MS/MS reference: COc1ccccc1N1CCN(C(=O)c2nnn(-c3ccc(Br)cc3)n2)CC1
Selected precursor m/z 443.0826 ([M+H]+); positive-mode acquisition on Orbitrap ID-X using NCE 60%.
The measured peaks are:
              Mass  RelativeIntensity                Ion
           190.110              0.507
           189.102              0.305         C11H13N2O+
           166.949              0.466
           150.091              0.448           C9H12NO+
           136.075              0.364           C8H10NO+
           134.060              1.000            C8H8NO+
           121.052              0.299
           120.044              0.393            C7H6NO+
